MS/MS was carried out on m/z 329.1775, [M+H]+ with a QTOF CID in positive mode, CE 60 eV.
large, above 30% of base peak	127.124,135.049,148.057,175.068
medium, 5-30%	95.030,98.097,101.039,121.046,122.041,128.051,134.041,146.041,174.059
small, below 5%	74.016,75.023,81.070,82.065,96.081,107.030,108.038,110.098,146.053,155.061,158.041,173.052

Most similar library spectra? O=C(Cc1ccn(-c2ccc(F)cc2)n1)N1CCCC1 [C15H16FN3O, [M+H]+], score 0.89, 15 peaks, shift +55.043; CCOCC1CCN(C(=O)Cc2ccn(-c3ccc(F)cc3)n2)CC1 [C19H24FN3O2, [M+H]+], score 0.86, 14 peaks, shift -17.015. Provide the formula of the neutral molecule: C18H21FN4O. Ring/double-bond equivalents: 10. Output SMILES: O=C(Cc1ccn(-c2ccc(F)cc2)n1)N1CCC2(CC1)CNC2.
